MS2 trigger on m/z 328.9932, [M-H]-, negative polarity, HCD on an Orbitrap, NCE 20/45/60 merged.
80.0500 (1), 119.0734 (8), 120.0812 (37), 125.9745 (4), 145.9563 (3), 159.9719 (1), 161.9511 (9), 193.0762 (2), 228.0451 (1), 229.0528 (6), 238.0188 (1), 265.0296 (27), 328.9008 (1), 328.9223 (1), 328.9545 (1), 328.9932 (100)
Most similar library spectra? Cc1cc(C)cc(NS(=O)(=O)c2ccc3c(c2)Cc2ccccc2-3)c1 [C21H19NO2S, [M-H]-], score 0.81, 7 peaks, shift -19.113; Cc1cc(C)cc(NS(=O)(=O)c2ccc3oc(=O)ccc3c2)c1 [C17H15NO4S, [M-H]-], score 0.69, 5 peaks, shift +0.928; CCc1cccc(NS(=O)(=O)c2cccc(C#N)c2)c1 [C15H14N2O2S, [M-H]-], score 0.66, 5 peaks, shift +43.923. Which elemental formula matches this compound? C13H12Cl2N2O2S. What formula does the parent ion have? C13H11Cl2N2O2S-. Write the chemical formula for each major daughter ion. 120.0812 C8H10N-, 119.0734 C8H9N-. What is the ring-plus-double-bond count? 8. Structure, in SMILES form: Cc1cc(C)cc(NS(=O)(=O)c2cnc(Cl)c(Cl)c2)c1. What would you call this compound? 5,6-dichloro-N-(3,5-dimethylphenyl)-3-pyridinesulfonamide.
